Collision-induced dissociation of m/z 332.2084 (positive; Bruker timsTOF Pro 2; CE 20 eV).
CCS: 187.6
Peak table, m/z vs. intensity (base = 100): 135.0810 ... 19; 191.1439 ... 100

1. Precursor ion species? [M+H]+
2. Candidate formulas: C17H25N5O2 (+0.9 ppm), C14H29ClF3N3 (+2.8 ppm), C12H25F4N5O (+4.8 ppm), C9H26FN7O5 (+9.6 ppm); 16 CHNOPSFCl formulas within 10 ppm
3. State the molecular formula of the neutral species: C17H25N5O2
4. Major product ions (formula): 191.1439 C13H19O+; 135.0810 C9H11O+
5. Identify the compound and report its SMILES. CC(C)COc1ccc(C(C)(C)C(=O)N(C)Cc2nnn[nH]2)cc1
